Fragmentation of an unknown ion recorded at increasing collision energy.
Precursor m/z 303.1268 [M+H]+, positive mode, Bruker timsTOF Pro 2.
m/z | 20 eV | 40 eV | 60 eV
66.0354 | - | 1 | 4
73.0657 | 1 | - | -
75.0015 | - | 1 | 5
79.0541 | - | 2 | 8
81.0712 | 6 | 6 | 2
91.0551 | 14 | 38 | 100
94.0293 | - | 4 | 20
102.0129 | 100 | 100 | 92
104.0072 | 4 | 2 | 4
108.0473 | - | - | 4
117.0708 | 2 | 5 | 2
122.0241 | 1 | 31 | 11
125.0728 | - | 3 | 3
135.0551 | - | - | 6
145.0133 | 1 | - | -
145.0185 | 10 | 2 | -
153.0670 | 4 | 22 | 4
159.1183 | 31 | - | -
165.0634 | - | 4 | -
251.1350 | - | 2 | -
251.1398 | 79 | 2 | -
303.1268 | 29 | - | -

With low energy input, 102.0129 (C2H4N3S+) is the prominent product ion; with high energy input, 91.0551 (C7H7+) is.
1. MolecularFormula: C15H18N4OS
2. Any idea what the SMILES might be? N(C(=O)Nc1nncs1)C(c1ccccc1)C1CCCC1
